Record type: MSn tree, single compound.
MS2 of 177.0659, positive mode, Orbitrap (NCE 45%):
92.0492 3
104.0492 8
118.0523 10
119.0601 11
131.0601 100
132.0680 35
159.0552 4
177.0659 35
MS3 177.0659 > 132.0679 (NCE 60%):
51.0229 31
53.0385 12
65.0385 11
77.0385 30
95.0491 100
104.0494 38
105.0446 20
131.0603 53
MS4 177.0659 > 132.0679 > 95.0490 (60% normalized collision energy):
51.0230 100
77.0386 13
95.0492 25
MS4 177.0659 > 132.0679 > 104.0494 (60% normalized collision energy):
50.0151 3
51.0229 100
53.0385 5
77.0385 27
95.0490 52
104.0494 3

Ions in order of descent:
C9H9N2O2+ -(CHO2)-> C8H8N2+ -(CH2N)-> C7H6N+
- which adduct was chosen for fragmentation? [M+H]+
- Give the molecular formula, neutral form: C9H8N2O2
- Best-matching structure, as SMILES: O=C(O)Cn1cnc2ccccc21
